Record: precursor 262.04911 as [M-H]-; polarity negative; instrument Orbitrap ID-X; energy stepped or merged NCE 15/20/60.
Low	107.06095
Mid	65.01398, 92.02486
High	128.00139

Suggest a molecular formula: C11H10ClN5O. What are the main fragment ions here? 107.06095 C6H7N2-; 92.02486 C4H2N3-. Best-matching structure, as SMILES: Cc1ccc(NC(=O)Nc2cncc(Cl)n2)cn1.
